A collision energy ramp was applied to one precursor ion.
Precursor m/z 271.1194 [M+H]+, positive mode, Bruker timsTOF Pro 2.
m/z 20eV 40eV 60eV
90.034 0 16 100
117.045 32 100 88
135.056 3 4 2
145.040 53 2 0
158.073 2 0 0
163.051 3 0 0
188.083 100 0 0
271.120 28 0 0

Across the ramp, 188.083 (C10H10N3O+) is the base peak at the low end and 90.034 (C6H4N+) at the high end.
fragments: 188.083 C10H10N3O+; 145.040 C8H5N2O+; 117.045 C7H5N2+; 90.034 C6H4N+
formula: C14H14N4O2
smiles: Cc1cc(CN(C)C(=O)c2ccc(C#N)c(C)n2)no1
name: 5-cyano-N,6-dimethyl-N-[(5-methyl-1,2-oxazol-3-yl)methyl]pyridine-2-carboxamide
